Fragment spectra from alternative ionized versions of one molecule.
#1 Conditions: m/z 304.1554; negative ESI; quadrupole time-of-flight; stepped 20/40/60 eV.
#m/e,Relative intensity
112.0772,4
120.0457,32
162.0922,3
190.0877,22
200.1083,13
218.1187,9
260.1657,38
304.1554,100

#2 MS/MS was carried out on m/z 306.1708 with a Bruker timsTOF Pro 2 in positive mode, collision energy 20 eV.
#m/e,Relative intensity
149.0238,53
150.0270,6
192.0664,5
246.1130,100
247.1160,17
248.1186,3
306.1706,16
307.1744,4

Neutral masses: 305.1627 from 304.1554 as [M-H]-, 305.1635 from 306.1708 as [M+H]+.
MolecularFormula:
C17H23NO4
Can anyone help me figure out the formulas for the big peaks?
from the [M-H]- precursor, 260.1657 C16H22NO2-; 218.1187 C13H16NO2-; 200.1083 C13H14NO-; 190.0877 C11H12NO2-; 120.0457 C7H6NO-
Can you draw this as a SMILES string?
CCCOC1CCCN(C(=O)c2cccc(C(=O)O)c2)CC1
